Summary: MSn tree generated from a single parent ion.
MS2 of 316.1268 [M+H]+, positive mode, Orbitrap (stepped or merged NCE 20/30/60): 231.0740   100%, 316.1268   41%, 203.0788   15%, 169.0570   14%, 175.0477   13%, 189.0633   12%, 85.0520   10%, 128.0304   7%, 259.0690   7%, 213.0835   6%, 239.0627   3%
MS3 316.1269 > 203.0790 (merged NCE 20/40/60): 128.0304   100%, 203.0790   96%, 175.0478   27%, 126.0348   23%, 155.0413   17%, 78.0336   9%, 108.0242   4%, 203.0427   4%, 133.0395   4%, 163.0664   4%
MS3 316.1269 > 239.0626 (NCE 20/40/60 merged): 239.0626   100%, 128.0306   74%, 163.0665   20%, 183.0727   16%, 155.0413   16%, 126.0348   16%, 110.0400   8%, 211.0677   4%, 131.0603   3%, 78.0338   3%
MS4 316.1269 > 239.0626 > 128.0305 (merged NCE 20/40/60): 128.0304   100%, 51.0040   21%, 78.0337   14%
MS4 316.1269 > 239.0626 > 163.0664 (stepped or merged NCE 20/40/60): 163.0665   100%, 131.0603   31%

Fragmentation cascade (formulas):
C14H17F3N3O2+ -(C5H7NO2)-> C9H10F3N2+
C14H17F3N3O2+ -(C3H8FN)-> C11H9F2N2O2+ -(C5H5NO2)-> C6H4F2N+
C14H17F3N3O2+ -(C3H8FN)-> C11H9F2N2O2+ -(C2HFO2)-> C9H8FN2+
1. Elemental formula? C14H16F3N3O2
2. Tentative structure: O=C(NC1CC1)C1CN(c2ncccc2C(F)(F)F)CCO1
